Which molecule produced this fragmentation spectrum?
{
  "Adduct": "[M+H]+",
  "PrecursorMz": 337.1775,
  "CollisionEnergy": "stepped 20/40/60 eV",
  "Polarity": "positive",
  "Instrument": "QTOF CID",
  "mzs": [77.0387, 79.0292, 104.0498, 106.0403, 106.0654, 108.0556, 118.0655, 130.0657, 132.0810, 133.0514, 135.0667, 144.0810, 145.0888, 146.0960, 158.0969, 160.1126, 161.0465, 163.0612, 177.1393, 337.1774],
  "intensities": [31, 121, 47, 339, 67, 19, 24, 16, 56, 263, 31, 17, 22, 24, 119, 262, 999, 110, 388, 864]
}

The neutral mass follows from [M+H]+ as 337.1775 - 1.0073 = 336.1702 Da.
Got 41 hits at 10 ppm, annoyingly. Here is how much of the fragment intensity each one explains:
C18H20N6O +1.1 ppm, 100%
C15H21FN6O2 -2.3 ppm, 100%
C16H25N4O2P -3.8 ppm, 100%
C17H25ClN4O -4.4 ppm, 100%
Equal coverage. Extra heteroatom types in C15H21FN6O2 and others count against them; C18H20N6O stands (+1.1 ppm, RDBE 12).
Annotated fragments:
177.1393 C11H17N2+, loss of C7H4N4O
161.0465 C7H5N4O+, loss of C11H16N2
160.1126 C11H14N+, loss of C7H7N5O
158.0969 C11H12N+, loss of C7H9N5O
133.0514 C6H5N4+, loss of C12H16N2O
Fragment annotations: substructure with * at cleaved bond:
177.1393 *NCC1CCN(c2ccccc2)C1
161.0465 *C(=O)Cc1nc2ncccn2n1
160.1126 *CC1CCN(c2ccccc2)C1
158.0969 *CC1CCN(c2ccccc2)C1
Candidate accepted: O=C(Cc1nc2ncccn2n1)NCC1CCN(c2ccccc2)C1, C18H20N6O.
